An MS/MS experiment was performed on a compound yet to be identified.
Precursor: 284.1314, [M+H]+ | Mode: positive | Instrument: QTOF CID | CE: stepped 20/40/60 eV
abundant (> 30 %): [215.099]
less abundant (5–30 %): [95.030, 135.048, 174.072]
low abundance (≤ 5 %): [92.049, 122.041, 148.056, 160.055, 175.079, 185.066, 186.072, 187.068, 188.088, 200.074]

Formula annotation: C15H14FN5. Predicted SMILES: C1Cc2c(Cn3ccnn3)nn(-c3ccc(F)cc3)c2C1.
